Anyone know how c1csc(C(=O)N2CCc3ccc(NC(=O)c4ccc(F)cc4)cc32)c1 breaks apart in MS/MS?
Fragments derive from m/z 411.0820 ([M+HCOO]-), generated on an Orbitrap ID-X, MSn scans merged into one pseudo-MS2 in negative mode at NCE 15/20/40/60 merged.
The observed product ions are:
  mz=41.9983 int=11 CNO-
  mz=56.9804 int=4
  mz=82.9959 int=13 C4H3S-
  mz=95.0301 int=23 C6H4F-
  mz=157.0409 int=5 C9H5N2O-
  mz=160.0378 int=7
  mz=185.0356 int=5 C10H5N2O2-
  mz=204.0156 int=19
  mz=241.0439 int=7 C13H9N2OS-
  mz=253.0783 int=6 C15H10FN2O-
  mz=269.0389 int=9 C14H9N2O2S-
  mz=365.0763 int=100 C20H14FN2O2S-
